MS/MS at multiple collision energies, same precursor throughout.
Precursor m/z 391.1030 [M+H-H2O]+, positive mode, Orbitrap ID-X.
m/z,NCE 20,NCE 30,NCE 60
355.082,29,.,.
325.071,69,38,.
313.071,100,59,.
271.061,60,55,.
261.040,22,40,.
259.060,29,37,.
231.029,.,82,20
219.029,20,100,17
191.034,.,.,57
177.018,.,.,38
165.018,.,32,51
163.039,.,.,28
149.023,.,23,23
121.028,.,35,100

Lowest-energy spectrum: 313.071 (C17H13O6+) on top. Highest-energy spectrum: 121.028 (C7H5O2+) on top.
{"formula": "C19H20O10", "np_class": "Polyketides; Phloroglucinols; Acyl phloroglucinols", "smiles": "O=C(c1ccc(O)cc1)c1c(O)cc(O)c(C2OC(CO)C(O)C(O)C2O)c1O", "name": "Iriflophenone 3-C-glucoside"}
